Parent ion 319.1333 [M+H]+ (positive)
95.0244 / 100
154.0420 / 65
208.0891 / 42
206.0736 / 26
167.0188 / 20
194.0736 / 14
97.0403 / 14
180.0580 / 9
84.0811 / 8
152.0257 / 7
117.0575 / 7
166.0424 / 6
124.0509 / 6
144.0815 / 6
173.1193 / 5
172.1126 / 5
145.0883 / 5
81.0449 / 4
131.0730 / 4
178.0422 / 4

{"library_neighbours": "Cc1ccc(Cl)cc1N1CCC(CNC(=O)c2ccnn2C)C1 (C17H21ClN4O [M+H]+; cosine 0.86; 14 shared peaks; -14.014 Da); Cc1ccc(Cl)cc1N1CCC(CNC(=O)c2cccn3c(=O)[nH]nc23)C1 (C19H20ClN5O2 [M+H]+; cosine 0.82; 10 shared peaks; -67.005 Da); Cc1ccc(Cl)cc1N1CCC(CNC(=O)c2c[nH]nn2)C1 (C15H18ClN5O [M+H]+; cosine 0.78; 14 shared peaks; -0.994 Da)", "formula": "C16H19ClN4O", "smiles": "c1(C(=O)NCC2CCN(c3cc(Cl)ccc3C)C2)cc[nH]n1", "name": "N-{[1-(5-chloro-2-methylphenyl)pyrrolidin-3-yl]methyl}-1H-pyrazole-3-carboxamide", "instrument": "Bruker timsTOF Pro 2", "collision_energy": "40 eV"}
